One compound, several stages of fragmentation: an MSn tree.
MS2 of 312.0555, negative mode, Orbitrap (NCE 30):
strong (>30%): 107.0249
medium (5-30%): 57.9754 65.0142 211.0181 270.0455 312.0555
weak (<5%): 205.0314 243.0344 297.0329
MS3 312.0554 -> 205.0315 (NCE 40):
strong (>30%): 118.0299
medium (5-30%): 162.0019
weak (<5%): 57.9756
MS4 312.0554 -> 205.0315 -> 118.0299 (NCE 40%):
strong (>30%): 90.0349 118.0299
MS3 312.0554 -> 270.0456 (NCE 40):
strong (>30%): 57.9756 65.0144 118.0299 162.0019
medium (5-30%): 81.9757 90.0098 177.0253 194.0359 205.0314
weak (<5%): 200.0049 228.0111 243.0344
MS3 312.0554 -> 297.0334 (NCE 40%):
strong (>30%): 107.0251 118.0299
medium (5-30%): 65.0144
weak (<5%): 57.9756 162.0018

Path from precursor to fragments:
C14H10N5O2S- -(C2H2O)-> C12H8N5OS-
C14H10N5O2S- -(CH3)-> C13H7N5O2S-
ADDUCT	[M-H]-
FORMULA	C14H11N5O2S
SMILES	c1(-c2cnoc2C)nn2c(-c3ccc(OC)cc3)nnc2s1
